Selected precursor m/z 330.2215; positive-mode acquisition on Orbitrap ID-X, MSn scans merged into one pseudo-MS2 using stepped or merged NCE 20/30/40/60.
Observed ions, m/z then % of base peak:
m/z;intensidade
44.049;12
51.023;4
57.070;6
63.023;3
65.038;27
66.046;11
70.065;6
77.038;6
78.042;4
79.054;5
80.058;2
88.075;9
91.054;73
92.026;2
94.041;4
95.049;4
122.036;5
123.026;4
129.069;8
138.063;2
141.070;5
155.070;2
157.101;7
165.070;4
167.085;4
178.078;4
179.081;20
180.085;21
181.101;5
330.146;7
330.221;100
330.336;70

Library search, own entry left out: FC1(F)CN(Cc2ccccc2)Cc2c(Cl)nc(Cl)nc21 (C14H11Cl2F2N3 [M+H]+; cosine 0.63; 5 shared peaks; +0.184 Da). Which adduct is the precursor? [M+H-H2O]+. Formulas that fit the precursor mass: C24H29NO (-0.4 ppm), C16H31ClFN5 (-1.2 ppm), C11H28F3N7O2 (-2.5 ppm), C21H30FNO2 (-3.7 ppm); 9 CHNOPSFCl formulas within 5 ppm. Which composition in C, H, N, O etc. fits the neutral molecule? C24H29NO. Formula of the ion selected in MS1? C24H28N+. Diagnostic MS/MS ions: 91.054 = benzyl/tropylium; 77.038 = phenyl; 57.070 = butyl cation. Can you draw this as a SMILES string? CN(CC#CCC(O)(c1ccccc1)C1CCCC1)Cc1ccccc1.
